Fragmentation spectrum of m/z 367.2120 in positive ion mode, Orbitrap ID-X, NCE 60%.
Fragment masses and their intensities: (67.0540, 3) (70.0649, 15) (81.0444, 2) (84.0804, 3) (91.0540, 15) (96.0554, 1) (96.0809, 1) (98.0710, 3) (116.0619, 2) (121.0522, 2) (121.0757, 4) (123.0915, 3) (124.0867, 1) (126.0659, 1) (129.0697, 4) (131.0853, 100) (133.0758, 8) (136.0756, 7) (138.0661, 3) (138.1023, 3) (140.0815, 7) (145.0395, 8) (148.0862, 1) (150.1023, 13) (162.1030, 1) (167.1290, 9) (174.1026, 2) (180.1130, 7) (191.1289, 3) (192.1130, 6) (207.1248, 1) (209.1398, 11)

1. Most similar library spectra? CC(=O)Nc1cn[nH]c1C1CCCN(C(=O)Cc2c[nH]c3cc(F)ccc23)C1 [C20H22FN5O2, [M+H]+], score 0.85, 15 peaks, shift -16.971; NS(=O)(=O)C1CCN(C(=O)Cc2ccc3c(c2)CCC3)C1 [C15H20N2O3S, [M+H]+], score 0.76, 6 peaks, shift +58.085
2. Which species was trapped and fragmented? [M+H]+
3. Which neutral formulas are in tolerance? C21H34OS2 (-1.0 ppm), C11H24F2N10O2 (-1.2 ppm), C14H23FN10O (+1.9 ppm), C21H26N4O2 (-2.3 ppm), C13H28ClFN8O (-3.1 ppm); 22 CHNOPSFCl formulas within 5 ppm
4. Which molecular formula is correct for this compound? C21H26N4O2
5. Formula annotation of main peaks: 131.0853 C10H11+; 91.0540 C7H7+; 70.0649 C4H8N+
6. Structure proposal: C(=O)(C1CCCc2ccccc21)N1CCCC(c2[nH]ncc2NC(C)=O)C1
